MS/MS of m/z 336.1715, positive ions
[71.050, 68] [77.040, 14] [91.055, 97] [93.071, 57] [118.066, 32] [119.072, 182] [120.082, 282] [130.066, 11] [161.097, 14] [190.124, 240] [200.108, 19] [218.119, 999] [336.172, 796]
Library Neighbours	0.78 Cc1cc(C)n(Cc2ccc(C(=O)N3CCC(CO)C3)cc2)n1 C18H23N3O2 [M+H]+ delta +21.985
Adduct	[M+H]+
Formula	C20H21N3O2
Precursor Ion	C20H22N3O2+
Fragments	218.119 C13H16NO2+, 190.124 C12H16NO+, 120.082 C8H10N+
Diagnostic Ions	91.055 = benzyl/tropylium
Smiles	n1(Cc2ccc(CNC(=O)C3CCCO3)cc2)cnc2ccccc21
Name	N-({4-[(1H-1,3-benzodiazol-1-yl)methyl]phenyl}methyl)oxolane-2-carboxamide
Instrument	Bruker timsTOF Pro 2
Collision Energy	stepped 20/40/60 eV
Ccs	185.8
